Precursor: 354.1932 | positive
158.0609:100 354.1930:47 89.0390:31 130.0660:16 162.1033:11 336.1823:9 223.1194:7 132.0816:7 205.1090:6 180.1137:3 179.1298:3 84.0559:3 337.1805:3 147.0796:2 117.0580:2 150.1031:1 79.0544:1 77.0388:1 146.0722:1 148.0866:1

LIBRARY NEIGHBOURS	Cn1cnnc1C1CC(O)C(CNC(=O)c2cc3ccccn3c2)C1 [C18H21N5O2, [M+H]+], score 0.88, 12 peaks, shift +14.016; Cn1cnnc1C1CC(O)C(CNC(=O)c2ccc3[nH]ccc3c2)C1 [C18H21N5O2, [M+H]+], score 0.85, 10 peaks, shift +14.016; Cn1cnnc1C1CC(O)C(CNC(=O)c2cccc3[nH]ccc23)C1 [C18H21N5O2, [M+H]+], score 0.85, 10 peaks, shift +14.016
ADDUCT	[M+H]+
FORMULA	C19H23N5O2
PRECURSOR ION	C19H24N5O2+
GROUPS	amide, alcohol, benzene ring, indole
SMILES	Cn1cnnc1C1CC(O)C(CNC(=O)c2cc3ccccc3n2C)C1
INSTRUMENT	Bruker timsTOF Pro 2
COLLISION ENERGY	20/40/60 eV combined
CCS	188.6
